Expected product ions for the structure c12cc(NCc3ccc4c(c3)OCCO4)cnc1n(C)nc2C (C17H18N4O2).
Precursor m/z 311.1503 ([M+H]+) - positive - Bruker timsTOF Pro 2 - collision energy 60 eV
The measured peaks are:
- s (> 30 %): 77.039,93.045,105.034,106.040,120.056,121.065,123.044,134.072,147.067,149.060,161.082,162.090
- m (5–30 %): 79.030,80.049,91.055,93.071,103.055,107.061,131.049,146.072
